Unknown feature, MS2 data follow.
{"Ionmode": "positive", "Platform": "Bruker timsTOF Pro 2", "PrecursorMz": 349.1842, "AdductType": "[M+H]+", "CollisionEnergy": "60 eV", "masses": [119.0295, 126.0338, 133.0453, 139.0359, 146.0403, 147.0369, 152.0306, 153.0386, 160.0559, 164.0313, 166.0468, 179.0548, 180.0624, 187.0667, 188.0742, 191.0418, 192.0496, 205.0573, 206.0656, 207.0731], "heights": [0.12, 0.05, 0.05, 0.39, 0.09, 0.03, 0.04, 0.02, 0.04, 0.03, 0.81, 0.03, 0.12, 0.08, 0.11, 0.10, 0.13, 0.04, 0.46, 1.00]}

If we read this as [M+H]+, the neutral should be 349.1842 - 1.0073 = 348.1769 Da.
Candidates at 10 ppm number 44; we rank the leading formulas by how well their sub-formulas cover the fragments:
C18H22F2N4O +2.2 ppm, 100%
C13H25FN6O2S +7.3 ppm, 91%
C13H20N10O2 -0.4 ppm, 87%
C13H28N6OS2 +0.9 ppm, 87%
C12H24N6O6 +3.4 ppm, 87%
Selected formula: C18H22F2N4O (error +2.2 ppm, RDBE 9).
Fragments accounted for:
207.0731 C11H9F2N2+, loss of C7H14N2O
206.0656 C11H8F2N2+, loss of C7H15N2O
192.0496 C10H6F2N2+, loss of C8H17N2O
191.0418 C10H5F2N2+, loss of C8H18N2O
188.0742 C11H9FN2+, loss of C7H14FN2O
Annotation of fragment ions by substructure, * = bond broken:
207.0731 *C(c1ccc(F)c(F)c1)c1nccn1C
206.0656 *C(c1ccc(F)c(F)c1)c1nccn1C
192.0496 *C(c1ccc(F)c(F)c1)c1nccn1*
191.0418 *C(c1ccc(F)c(F)c1)c1nccn1*
Hence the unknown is Cn1ccnc1C(NC(=O)NCC1CCCC1)c1ccc(F)c(F)c1, corresponding to C18H22F2N4O.
